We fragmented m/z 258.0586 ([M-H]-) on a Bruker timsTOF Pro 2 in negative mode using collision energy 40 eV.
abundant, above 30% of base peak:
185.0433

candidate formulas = C14H13NO2S (-3.2 ppm), C12H12F3NS (+6.3 ppm), C9H16F3NS2 (-6.8 ppm), C9H11ClFN5O (+8.7 ppm); 27 CHNOPSFCl formulas within 10 ppm
formula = C14H13NO2S
precursor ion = C14H12NO2S-
smiles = CONC(=O)c1cc2c(s1)-c1ccccc1CC2
name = N-methoxy-4H,5H-naphtho[1,2-b]thiophene-2-carboxamide
